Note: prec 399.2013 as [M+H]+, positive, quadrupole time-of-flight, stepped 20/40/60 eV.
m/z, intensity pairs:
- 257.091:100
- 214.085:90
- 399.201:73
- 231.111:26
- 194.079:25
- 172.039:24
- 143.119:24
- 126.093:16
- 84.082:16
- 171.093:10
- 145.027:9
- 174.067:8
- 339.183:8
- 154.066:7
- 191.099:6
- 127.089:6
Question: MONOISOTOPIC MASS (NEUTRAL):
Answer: 398.1930
Question: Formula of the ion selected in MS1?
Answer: C19H26F3N4O2+
Question: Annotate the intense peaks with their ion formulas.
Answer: 257.091 C12H12F3N2O+, 231.111 C11H14F3N2+, 143.119 C7H15N2O+, 126.093 C7H12NO+, 84.082 C5H10N+
Question: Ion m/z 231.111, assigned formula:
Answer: C11H14F3N2+
Question: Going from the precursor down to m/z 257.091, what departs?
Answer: C7H14N2O
Question: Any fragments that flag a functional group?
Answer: 84.082 = tetrahydropyridinium (piperidine type)
Question: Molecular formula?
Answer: C19H25F3N4O2
Question: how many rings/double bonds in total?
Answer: 8
Question: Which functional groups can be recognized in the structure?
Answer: amide; aniline nitrogen; urea; benzene ring; piperidine; pyrrolidine; trifluoromethyl
Question: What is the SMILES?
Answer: CC(=O)N1CCC(NC(=O)NC2CCN(c3ccccc3C(F)(F)F)C2)CC1
